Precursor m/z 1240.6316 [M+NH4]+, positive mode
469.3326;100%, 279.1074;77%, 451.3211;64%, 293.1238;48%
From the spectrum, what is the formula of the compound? C58H94O27. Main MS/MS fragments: 293.1238 C12H21O8+, 279.1074 C11H19O8+. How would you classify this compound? Terpene glycosides. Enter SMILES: CC1OC(OC2C(O)COC(OC3C(C)OC(OC4C(OC(=O)C56CCC(C)(C)CC5C5=CCC7C8(C)CC(O)C(OC9OC(CO)C(O)C(O)C9O)C(C)(CO)C8C(O)CC7(C)C5(C)CC6)OCC(O)C4O)C(O)C3O)C2O)C(O)C(O)C1O. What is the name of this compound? Mi-saponin A. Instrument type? Orbitrap ID-X. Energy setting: 15% (normalized).
